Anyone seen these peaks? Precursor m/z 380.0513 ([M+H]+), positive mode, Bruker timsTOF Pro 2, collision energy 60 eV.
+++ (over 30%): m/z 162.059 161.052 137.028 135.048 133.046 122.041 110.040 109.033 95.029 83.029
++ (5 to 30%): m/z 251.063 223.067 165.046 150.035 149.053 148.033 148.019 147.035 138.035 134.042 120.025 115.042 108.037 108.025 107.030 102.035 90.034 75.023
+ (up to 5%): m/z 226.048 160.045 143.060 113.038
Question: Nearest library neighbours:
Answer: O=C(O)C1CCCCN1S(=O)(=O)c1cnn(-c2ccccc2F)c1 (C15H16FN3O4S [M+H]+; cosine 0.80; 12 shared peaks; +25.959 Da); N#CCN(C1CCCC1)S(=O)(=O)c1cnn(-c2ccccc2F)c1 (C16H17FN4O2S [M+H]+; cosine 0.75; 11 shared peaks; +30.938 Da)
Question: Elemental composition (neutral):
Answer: C16H11F2N3O4S
Question: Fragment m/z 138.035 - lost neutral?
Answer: C9H7FN2O3S
Question: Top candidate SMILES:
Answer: O=C(O)c1cc(F)ccc1NS(=O)(=O)c1cnn(-c2ccccc2F)c1
